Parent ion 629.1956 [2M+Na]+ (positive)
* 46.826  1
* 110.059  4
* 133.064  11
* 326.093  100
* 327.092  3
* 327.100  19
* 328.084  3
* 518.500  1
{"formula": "C15H17N3O2S", "smiles": "c1cccc(Cc2cnc(NC(=O)N3CCC(O)C3)s2)c1", "instrument": "Bruker timsTOF Pro 2", "collision_energy": "60 eV", "ccs": "250.4"}
